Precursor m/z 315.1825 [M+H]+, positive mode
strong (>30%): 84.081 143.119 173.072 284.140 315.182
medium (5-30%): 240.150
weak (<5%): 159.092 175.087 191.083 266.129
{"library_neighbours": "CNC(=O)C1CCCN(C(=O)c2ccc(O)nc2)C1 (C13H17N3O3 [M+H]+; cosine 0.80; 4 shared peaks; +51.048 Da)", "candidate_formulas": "C17H22N4O2 (+3.0 ppm), C14H26ClF3N2 (+5.0 ppm), C9H26N6O4S (+5.1 ppm), C14H26N4O2S (-7.7 ppm), C14H28F2O3S (+8.0 ppm); 28 CHNOPSFCl formulas within 10 ppm", "formula": "C17H22N4O2", "fragments": "284.140 C16H18N3O2+, 240.150 C15H18N3+, 173.072 C10H9N2O+, 143.119 C7H15N2O+, 84.081 C5H10N+", "diagnostic_ions": "84.081 = tetrahydropyridinium (piperidine type)", "rdbe": "9", "smiles": "CNC(=O)C1CCCCN1C(=O)CCc1nc2ccccc2[nH]1", "instrument": "Bruker timsTOF Pro 2", "collision_energy": "20 eV", "ccs": "172.9"}
